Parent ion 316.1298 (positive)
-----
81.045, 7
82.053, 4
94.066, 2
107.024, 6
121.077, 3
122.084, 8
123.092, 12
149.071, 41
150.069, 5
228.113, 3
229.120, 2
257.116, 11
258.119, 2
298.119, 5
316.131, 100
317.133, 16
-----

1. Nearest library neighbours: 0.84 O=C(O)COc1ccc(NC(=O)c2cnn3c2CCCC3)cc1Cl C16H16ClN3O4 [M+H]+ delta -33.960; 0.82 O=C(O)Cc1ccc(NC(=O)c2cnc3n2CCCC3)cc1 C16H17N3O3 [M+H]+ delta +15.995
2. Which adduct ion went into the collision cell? [M+H]+
3. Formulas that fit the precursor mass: C16H17N3O4 (+2.0 ppm), C13H24ClF2NOS (-3.2 ppm), C16H20ClF2NO (+7.5 ppm), C15H20F2NO2P (+8.1 ppm); 43 CHNOPSFCl formulas within 10 ppm
4. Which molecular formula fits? C16H17N3O4
5. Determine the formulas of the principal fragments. 149.071 C8H9N2O+; 123.092 C7H11N2+; 122.084 C7H10N2+; 107.024 C5H3N2O+; 81.045 C4H5N2+
6. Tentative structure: COc1cc(NC(=O)c2cnc3n2CCCC3)ccc1C(=O)O
7. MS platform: Bruker timsTOF Pro 2
8. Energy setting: stepped 20/40/60 eV
9. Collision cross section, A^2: 181.8
